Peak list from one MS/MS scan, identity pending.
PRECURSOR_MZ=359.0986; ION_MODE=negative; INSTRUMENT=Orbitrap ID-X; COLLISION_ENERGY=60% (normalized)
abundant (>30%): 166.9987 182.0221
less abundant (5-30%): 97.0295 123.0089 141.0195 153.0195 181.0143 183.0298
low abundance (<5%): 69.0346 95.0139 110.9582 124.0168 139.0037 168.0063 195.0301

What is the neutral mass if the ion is [M-H]-? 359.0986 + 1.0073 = 360.1059 Da.
52 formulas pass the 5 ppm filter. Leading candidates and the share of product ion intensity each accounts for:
C10H17N8O5P -0.2 ppm, 100%
C15H20O10 +0.6 ppm, 100%
C16H24O5S2 -1.8 ppm, 100%
C16H16N4O6 -3.1 ppm, 100%
Tied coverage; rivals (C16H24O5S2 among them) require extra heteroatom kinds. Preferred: C15H20O10, +0.6 ppm, RDBE 6.
Assign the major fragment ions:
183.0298 C8H7O5-, loss of C7H12O5
182.0221 C8H6O5-, loss of C7H13O5
181.0143 C8H5O5-, loss of C7H14O5
153.0195 C7H5O4-, loss of C8H14O6
123.0089 C6H3O3-, loss of C9H16O7
The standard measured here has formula C15H20O10 and structure COc1cc(C(=O)OC2OC(CO)C(O)C(O)C2O)cc(O)c1OC.
Any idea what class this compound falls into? Tannins / Hydrolyzable tannins
